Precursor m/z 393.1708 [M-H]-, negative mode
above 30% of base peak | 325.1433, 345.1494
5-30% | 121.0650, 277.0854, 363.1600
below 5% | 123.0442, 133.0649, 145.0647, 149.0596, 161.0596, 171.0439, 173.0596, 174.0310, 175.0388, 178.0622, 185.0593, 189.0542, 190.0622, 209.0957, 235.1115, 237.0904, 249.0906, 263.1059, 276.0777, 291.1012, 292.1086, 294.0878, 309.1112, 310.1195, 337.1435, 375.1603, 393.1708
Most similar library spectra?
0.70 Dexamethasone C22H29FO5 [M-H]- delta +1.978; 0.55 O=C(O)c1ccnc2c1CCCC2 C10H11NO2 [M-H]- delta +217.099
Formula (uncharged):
C21H27FO6
Q: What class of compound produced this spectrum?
Lipids and lipid-like molecules > Steroids and steroid derivatives > Hydroxysteroids
What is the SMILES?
CC12C=CC(=O)C=C1CCC1C3CC(O)C(O)(C(=O)CO)C3(C)CC(O)C12F
What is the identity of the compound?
triamcinolone
Which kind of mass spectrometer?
Orbitrap ID-X
Which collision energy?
merged NCE 15/20/60
